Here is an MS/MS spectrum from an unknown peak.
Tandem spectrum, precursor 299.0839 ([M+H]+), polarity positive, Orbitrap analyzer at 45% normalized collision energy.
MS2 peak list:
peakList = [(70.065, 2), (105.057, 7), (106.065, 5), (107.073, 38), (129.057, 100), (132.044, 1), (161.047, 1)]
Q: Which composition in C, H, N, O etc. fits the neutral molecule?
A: C16H14N2O2S
Q: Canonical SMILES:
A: Cc1ccccc1NS(=O)(=O)c1cccc2ncccc12
